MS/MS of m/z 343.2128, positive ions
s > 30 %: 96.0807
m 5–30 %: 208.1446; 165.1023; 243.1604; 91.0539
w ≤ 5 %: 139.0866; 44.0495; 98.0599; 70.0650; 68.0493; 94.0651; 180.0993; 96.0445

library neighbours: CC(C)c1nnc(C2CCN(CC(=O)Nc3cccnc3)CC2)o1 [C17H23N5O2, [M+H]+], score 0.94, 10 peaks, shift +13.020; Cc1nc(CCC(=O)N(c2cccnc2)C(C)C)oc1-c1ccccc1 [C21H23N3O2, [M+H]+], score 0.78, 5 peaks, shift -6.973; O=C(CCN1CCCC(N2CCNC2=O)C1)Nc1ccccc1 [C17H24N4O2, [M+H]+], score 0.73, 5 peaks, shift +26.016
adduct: [M+H]+
formula: C19H26N4O2
fragments: 243.1604 C14H19N4+; 208.1446 C11H18N3O+; 165.1023 C9H13N2O+; 96.0807 C6H10N+; 91.0539 C7H7+
smiles: CC(C)c1nnc(C2CCN(CC(=O)NCc3ccccc3)CC2)o1
instrument: Orbitrap ID-X
collision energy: NCE 60
